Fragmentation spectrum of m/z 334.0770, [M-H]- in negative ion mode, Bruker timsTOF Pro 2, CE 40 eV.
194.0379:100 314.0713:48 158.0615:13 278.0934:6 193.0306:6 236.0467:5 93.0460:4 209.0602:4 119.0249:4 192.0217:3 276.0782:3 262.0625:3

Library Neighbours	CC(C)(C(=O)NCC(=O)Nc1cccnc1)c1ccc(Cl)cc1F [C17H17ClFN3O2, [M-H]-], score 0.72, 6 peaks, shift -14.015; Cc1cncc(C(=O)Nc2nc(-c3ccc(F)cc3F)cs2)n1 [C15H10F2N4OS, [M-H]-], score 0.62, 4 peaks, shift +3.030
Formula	C16H15ClFN3O2
Precursor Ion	C16H14ClFN3O2-
Fragments	314.0713 C16H13ClN3O2-; 194.0379 C10H9ClNO-; 158.0615 C10H8NO-
Neutral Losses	FH (hydrogen fluoride) to 314.0713
Groups	amide; benzene ring; pyridine; aryl chloride
Smiles	CC(C)(F)C(=O)Nc1ccc(C(=O)Nc2cccnc2)c(Cl)c1
